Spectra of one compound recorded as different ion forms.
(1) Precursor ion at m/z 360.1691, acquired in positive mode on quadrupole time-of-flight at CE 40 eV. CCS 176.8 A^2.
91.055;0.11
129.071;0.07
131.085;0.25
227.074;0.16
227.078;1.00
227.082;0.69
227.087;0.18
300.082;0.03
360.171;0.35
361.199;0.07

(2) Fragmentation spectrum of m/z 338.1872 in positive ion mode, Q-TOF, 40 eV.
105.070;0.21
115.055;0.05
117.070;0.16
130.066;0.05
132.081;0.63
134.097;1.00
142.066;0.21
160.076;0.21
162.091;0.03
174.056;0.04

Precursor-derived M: 337.1799 from 360.1691 as [M+Na]+; 337.1799 from 338.1872 as [M+H]+.
formula	C20H23N3O2
fragments	from the [M+H]+ precursor, 160.076 C10H10NO+, 142.066 C10H8N+, 134.097 C9H12N+, 132.081 C9H10N+, 105.070 C8H9+
smiles	CNC(=O)c1cccc(CCNC(=O)N2CCc3ccccc3C2)c1
